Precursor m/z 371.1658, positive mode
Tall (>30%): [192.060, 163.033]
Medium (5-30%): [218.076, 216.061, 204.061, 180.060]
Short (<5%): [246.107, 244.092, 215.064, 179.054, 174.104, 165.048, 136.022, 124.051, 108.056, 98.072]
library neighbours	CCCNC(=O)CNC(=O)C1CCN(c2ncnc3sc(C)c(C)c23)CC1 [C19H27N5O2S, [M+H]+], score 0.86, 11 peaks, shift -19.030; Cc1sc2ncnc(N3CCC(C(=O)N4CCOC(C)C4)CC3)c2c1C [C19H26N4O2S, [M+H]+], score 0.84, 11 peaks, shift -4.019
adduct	[M+H]+
formula	C18H22N6OS
fragments	218.076 C11H12N3S+, 204.061 C10H10N3S+, 192.060 C9H10N3S+, 180.060 C8H10N3S+, 163.033 C8H7N2S+
smiles	Cc1sc2ncnc(N3CCC(C(=O)Nc4ccn(C)n4)CC3)c2c1C
instrument	Bruker timsTOF Pro 2
collision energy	60 eV
ccs	188.0
